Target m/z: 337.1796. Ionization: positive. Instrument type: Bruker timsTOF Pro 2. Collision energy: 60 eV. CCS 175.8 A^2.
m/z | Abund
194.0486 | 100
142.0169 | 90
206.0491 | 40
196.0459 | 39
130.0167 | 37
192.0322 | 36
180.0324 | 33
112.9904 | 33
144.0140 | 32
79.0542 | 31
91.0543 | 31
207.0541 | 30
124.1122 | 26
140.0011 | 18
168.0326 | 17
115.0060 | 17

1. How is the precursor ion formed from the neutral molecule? [M+H]+
2. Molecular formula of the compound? C17H25ClN4O
3. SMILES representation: CCC(C)C(=O)NC1(C2CCN(c3ncc(Cl)cn3)CC2)CC1
